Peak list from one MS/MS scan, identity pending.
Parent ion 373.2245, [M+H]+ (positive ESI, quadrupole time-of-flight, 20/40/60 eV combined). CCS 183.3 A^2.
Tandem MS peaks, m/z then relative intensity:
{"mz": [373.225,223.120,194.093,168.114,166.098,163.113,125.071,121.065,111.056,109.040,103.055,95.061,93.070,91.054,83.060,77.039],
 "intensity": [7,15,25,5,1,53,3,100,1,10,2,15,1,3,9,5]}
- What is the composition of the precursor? C20H29N4O3+
- What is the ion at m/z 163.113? C11H15O+
- Precursor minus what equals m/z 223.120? C10H14O
- Empirical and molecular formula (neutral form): C20H28N4O3
- Output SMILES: CCCOc1ccc(CNC(=O)N2CCOC(c3cnn(C)c3)C2)c(C)c1
